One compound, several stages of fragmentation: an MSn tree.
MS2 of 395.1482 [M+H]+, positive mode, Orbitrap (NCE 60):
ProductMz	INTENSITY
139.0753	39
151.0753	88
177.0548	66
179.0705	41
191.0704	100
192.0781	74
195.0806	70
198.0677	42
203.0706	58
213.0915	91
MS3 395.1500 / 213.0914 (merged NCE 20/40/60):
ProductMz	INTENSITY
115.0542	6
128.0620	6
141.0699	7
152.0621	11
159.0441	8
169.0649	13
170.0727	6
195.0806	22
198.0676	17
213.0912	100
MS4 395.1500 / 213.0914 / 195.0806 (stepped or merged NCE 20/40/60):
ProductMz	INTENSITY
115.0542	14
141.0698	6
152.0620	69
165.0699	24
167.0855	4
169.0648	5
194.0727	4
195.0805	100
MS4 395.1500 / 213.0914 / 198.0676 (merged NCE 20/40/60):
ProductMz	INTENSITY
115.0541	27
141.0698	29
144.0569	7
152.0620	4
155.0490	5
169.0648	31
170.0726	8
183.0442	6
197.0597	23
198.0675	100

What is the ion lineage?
C23H23O6+, minus C9H10O4 gives C14H13O2+, minus H2O gives C14H11O+
C23H23O6+, minus C9H10O4 gives C14H13O2+, minus CH3 gives C13H10O2+
Formula: C23H22O6
Name: Deguelin
Smiles: COc1cc2c(cc1OC)C1C(=O)c3ccc4c(c3OC1CO2)C=CC(C)(C)O4
